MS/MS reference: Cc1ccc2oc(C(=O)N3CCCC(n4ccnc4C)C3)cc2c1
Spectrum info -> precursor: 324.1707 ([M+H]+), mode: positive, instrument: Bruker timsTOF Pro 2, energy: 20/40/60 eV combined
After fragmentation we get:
intense [>30%]: 103.0545 [C8H7+]	159.0449 [C10H7O2+]	242.1183 [C15H16NO2+]
moderate [5-30%]: 77.0386 [C6H5+]	324.1713 [C19H22N3O2+]
faint [<5%]: 110.0604 [C6H8NO+]
CCS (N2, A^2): 183.6
